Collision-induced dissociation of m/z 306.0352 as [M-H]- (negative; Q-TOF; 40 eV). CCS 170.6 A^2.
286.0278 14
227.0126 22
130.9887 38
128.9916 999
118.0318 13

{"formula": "C15H11ClFNO3", "fragments": "128.9916 C6H3ClF-", "groups": "ester, amide, methoxy, benzene ring, aryl fluoride, aryl chloride", "smiles": "COC(=O)c1ccc(NC(=O)c2cc(Cl)ccc2F)cc1"}
